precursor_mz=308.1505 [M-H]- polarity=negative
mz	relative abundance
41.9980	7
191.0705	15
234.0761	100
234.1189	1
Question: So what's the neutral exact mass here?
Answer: 309.1576
Question: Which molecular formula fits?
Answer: C16H23NO5
Question: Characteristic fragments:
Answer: 41.9980 = cyanate
Question: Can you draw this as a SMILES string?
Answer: CCOc1ccc(CC(NC(=O)OC(C)(C)C)C(=O)O)cc1
Question: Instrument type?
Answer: Orbitrap ID-X
Question: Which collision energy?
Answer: NCE 20%
